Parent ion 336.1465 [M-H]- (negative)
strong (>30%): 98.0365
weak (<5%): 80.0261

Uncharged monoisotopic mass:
337.1539
What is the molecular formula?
C18H19N5O2
Inferred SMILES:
O=C(Cn1cnnn1)NCCc1ccc(OCc2ccccc2)cc1
Which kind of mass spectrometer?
Bruker timsTOF Pro 2
Which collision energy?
stepped 20/40/60 eV
CCS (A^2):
191.0
